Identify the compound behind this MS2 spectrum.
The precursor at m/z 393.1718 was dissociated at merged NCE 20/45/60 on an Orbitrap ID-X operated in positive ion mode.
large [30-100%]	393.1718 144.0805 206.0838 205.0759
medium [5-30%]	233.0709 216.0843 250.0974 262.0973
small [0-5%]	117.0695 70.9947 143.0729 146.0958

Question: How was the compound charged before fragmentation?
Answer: [M+H]+
Question: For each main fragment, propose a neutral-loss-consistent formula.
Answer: 262.0973 C16H12N3O+; 250.0974 C15H12N3O+; 233.0709 C15H9N2O+; 206.0838 C14H10N2+; 205.0759 C14H9N2+; 144.0805 C10H10N+
Question: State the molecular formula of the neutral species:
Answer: C25H20N4O
Question: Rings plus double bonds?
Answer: 18
Question: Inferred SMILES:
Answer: c12ccccc1[nH]cc2CCNC(=O)c1cc(-c2ccncc2)nc2ccccc12
